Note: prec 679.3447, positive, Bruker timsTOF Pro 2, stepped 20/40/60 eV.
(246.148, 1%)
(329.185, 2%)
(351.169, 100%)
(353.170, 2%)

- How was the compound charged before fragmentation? [2M+Na]+
- Monoisotopic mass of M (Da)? 328.1787
- Anyone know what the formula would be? C19H24N2O3
- Product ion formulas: 351.169 C19H24N2NaO3+
- Compound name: 1-(4,4-dimethyl-2-phenylpyrrolidin-1-yl)-2-[(5-methyl-1,2-oxazol-3-yl)methoxy]ethan-1-one
- Any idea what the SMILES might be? Cc1cc(COCC(=O)N2CC(C)(C)CC2c2ccccc2)no1
